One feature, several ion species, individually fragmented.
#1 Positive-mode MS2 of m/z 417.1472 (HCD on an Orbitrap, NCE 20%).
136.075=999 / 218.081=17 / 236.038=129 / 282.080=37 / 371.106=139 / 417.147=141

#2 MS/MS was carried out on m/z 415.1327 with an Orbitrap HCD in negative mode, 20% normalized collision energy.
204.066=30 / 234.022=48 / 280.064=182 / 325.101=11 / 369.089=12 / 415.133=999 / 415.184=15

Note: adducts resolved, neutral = 416.1399 from 417.1472 as [M+H]+, 416.1400 from 415.1327 as [M-H]-.
1. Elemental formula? C21H24N2O5S
2. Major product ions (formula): from the [M+H]+ precursor, 371.106 C19H19N2O4S+, 282.080 C13H16NO4S+, 236.038 C11H10NO3S+, 136.075 C8H10NO+
3. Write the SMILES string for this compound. CCOC(=O)c1cc(CC)sc1NC(=O)C1CC(=O)N(c2ccc(OC)cc2)C1
4. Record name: ethyl 5-ethyl-2-({[1-(4-methoxyphenyl)-5-oxopyrrolidin-3-yl]carbonyl}amino)thiophene-3-carboxylate
